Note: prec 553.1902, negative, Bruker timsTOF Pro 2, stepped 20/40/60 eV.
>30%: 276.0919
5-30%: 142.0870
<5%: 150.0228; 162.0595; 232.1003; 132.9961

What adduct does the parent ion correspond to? [2M-H]-. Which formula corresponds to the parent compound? C11H19NO5S. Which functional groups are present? carboxylic acid; sulfonamide. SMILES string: O=C(O)C1CCC(NS(=O)(=O)C2CCOC2)CC1. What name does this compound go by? 4-(oxolane-3-sulfonamido)cyclohexane-1-carboxylic acid.
